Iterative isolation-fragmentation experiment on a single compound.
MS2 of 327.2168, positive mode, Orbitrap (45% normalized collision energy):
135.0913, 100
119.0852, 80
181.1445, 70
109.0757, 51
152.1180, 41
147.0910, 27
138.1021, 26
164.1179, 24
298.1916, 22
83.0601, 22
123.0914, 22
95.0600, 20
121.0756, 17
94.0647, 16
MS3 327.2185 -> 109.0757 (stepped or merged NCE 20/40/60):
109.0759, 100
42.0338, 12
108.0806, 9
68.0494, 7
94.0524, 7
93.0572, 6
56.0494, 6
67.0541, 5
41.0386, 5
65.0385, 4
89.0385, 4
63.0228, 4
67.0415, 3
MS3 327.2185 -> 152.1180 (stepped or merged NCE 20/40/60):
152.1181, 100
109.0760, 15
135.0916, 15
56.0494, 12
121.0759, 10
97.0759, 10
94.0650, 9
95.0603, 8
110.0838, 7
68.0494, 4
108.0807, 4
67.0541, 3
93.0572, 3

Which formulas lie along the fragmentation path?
C19H27N4O+ -(C13H18N2O)-> C6H9N2+
C19H27N4O+ -(C11H13NO)-> C8H14N3+
Which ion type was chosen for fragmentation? [M+H]+
Predicted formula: C19H26N4O
Annotated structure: CCc1cccc(CC(=O)NCC2CNCC2c2cncn2C)c1
